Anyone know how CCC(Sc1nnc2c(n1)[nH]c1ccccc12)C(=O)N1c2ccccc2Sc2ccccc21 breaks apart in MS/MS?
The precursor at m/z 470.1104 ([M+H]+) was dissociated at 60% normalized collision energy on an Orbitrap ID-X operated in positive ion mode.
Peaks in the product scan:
115.0324 / 2.4, 144.0556 / 3.5, 169.0509 / 4.1 C9H5N4+, 170.0713 / 11.6, 174.0247 / 6.3, 184.0871 / 2.8, 188.0276 / 2.2, 201.0482 / 3.9, 202.0308 / 12.6 C9H6N4S+, 203.0387 / 5.9 C9H7N4S+, 243.0699 / 100.0 C12H11N4S+
